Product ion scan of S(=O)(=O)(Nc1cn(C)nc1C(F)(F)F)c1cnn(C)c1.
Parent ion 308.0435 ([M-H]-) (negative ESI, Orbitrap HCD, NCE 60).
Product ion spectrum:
productMz = np.array([81.0453, 145.0071, 63.9619, 61.9701, 54.0344, 68.9953, 125.0351, 213.0387])
h = np.array([100, 96, 21, 11, 7, 5, 4, 4])
ann = ["C4H5N2-", "C4H5N2O2S-", "O2S-", "NOS-", "", "CF3-", "", ""]
